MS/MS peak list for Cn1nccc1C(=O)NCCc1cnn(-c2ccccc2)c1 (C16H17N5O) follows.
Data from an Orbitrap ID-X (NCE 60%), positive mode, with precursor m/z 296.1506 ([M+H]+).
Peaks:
# m/z,INTENSITY,label
54.0336,0.10,C3H4N+
68.0492,0.06,
77.0383,0.04,C6H5+
83.0601,0.03,C4H7N2+
95.0489,0.16,
104.0492,0.13,
105.0445,0.03,
106.0653,0.03,
109.0394,1.00,C5H5N2O+
115.0540,0.02,
117.0697,0.03,
127.0502,0.05,
130.0651,0.07,
143.0728,0.03,
144.0807,0.06,
155.0602,0.04,C10H7N2+
156.0681,0.04,C10H8N2+
171.0919,0.12,C11H11N2+
